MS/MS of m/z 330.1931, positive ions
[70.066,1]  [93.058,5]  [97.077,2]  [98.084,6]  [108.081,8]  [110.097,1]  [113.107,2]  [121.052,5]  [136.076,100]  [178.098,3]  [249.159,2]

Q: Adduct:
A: [M+H]+
Q: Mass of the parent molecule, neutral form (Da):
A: 329.1852
Q: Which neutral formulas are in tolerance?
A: C11H29Cl2N7 (-1.0 ppm), C9H25ClFN9O (+1.1 ppm), C17H23N5O2 (+2.0 ppm), C9H27N7O4S (+3.9 ppm), C12H24ClN9 (+4.6 ppm); 26 CHNOPSFCl formulas within 10 ppm
Q: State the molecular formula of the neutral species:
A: C17H23N5O2
Q: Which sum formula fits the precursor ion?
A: C17H24N5O2+
Q: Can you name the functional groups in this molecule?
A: amide, lactam, pyrazole
Q: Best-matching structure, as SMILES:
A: CCc1c(C(=O)NC2CCC(=O)NC2c2ccnn2C)ccn1C
Q: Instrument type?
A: Bruker timsTOF Pro 2
Q: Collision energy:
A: 40 eV
Q: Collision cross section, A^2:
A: 183.1
